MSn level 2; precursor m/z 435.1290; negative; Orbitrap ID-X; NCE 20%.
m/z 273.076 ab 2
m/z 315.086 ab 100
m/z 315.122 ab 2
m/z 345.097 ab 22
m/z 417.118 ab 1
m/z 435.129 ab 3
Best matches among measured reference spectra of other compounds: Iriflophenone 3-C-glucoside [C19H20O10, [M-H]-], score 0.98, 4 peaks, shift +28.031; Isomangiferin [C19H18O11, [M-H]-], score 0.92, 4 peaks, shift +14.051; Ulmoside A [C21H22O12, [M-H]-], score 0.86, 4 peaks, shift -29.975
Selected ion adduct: [M-H]-
Anyone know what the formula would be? C21H24O10
Any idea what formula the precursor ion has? C21H23O10-
Mass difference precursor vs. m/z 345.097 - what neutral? C3H6O3
Superclass/class: Phenylpropanoids and polyketides / Linear 1,3-diarylpropanoids
Which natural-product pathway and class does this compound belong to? Shikimates and Phenylpropanoids > Flavonoids
Proper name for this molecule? Nothofagin
Best-matching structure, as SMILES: Oc1ccc(CCC(=O)c2c(O)cc(O)c(C3OC(CO)C(O)C(O)C3O)c2O)cc1
